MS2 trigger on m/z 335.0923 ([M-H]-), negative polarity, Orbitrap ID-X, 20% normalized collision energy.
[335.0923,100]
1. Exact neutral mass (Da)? 336.0998
2. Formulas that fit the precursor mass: C20H16O5 (-0.6 ppm), C10H22F2N2O4S2 (+2.0 ppm), C17H17FO6 (-4.0 ppm); 46 CHNOPSFCl formulas within 5 ppm
3. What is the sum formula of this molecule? C20H16O5
